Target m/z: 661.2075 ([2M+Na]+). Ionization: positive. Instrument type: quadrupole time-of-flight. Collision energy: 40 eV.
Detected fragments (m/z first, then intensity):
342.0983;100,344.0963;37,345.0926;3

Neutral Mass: 319.1088
Formula: C16H18ClN3O2
